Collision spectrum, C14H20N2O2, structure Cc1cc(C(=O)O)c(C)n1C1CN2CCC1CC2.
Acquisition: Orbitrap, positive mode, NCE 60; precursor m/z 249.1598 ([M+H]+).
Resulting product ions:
Abundant, above 30% of base peak: [82.0650,108.0807,152.0706]
Less abundant, 5-30%: [42.0338,44.0495,55.0542,56.0494,67.0541,68.0493,69.0572,79.0541,81.0698,93.0572,96.0807,110.0964,134.0601]
Low abundance, below 5%: [83.0728,94.0651,106.0651,136.0758]
